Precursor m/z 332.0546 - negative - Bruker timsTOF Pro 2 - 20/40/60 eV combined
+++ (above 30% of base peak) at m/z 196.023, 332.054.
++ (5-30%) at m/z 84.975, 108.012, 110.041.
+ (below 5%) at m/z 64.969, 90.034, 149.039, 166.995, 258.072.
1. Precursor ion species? [M-H]-
2. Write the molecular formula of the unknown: C12H16FN3O3S2
3. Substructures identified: amide; sulfonamide; thioether; benzene ring; aryl fluoride
4. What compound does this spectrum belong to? 3-(dimethylsulfamoyl)-N-(3-fluorophenyl)-1,3-thiazolidine-4-carboxamide
5. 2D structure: CN(C)S(=O)(=O)N1CSCC1C(=O)Nc1cccc(F)c1
